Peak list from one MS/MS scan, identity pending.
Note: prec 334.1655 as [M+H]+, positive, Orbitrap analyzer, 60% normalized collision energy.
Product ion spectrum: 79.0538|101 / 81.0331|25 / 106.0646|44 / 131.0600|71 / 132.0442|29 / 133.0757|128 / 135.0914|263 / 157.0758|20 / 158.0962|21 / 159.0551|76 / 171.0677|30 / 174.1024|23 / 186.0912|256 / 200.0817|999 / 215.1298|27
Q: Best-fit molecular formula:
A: C19H19N5O
Q: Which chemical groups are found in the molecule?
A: amide, benzene ring, pyrazole, pyrimidine
Q: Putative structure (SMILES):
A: n1cnc2c(c1C(=O)Nc1cc(C)nn1-c1ccccc1)CCCC2
